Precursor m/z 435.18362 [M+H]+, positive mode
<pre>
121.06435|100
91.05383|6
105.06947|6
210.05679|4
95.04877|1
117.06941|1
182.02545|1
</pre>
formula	C24H26N4O2S
precursor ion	C24H27N4O2S+
groups	methoxy, thioether, benzene ring, pyrazole, pyrimidine
smiles	CCn1nc(C)c2nc(SCc3cccc(OC)c3)n(CCc3ccccc3)c(=O)c21
instrument	Orbitrap ID-X
collision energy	45% (normalized)
